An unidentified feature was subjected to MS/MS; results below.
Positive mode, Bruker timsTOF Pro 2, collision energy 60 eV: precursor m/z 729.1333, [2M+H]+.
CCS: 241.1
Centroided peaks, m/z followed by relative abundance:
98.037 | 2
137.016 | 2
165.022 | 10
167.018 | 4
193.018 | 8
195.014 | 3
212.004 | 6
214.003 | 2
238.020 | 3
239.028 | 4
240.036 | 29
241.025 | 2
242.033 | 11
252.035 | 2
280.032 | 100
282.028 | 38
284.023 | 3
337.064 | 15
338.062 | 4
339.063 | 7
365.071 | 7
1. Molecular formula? C13H13ClN8OS
2. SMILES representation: CCn1c(SCC(=O)Nc2nnn[nH]2)nnc1-c1cccc(Cl)c1
